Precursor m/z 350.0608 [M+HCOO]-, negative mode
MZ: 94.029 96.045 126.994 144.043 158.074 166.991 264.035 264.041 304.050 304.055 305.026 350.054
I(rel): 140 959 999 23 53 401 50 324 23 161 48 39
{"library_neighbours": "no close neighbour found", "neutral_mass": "305.0630", "formula": "C13H14ClF2NO3", "smiles": "O=C(COc1ccc(Cl)cc1)N1CCC(O)(C(F)F)C1", "instrument": "Bruker timsTOF Pro 2", "collision_energy": "stepped 20/40/60 eV", "ccs": "174.4"}
